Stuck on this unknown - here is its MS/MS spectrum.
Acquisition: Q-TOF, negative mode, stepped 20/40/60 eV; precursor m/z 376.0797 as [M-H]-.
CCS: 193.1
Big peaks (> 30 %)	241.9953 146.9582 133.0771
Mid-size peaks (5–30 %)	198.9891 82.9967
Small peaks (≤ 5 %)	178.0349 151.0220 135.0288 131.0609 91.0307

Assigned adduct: [M-H]-. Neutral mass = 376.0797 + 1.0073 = 377.0870 Da.
Of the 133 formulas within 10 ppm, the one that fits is C17H19N3O3S2 (+0.5 ppm, RDBE 10).
Which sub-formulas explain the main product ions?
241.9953 C9H8NO3S2-, loss of C8H10N2
198.9891 C8H7O2S2-, loss of C9H11N3O
146.9582 C4H3O2S2-, loss of C13H15N3O
133.0771 C8H9N2-, loss of C9H9NO3S2
91.0307 C5H3N2-, loss of C12H15NO3S2
82.9967 C4H3S-, loss of C13H15N3O3S
Candidate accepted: CC1CC(NC(=O)Nc2cccc(C3CC3)n2)c2ccsc2S1(=O)=O, C17H19N3O3S2.
